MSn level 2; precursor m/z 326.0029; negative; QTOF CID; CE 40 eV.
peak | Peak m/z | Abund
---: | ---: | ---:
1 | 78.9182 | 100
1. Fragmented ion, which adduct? [M-H]-
2. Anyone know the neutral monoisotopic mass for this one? 327.0106
3. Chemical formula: C13H14BrNO4
4. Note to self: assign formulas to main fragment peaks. 78.9182 Br-
5. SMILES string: COc1ccc(Br)c(C(=O)N(CC(=O)O)C2CC2)c1
